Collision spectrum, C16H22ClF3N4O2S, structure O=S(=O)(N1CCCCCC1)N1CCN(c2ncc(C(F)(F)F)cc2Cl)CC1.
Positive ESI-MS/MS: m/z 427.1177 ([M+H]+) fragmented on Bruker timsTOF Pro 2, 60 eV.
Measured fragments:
strong (>30%): 197.010 209.010 221.010 237.041
medium (5-30%): 223.025 98.097 179.983 235.025
CCS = 189.5
